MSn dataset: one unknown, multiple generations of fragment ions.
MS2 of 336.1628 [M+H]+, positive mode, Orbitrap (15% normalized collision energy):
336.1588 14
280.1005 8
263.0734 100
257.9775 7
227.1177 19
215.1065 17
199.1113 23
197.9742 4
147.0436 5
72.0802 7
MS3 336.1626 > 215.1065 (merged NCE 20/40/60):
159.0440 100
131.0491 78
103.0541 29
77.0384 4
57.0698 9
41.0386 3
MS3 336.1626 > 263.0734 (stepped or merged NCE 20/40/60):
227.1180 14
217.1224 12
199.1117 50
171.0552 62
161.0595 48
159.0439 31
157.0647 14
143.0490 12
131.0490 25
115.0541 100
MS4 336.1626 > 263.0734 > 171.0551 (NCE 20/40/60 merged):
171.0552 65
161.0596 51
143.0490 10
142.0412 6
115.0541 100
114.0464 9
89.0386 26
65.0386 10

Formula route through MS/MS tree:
C18H26NO3S+ -(C4H11N)-> C14H15O3S+
Q: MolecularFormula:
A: C18H25NO3S
Q: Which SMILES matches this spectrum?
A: CCCCOc1ccc2cc(S(=O)(=O)NCC(C)C)ccc2c1
Q: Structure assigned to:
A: 6-butoxy-N-isobutyl-2-naphthalenesulfonamide
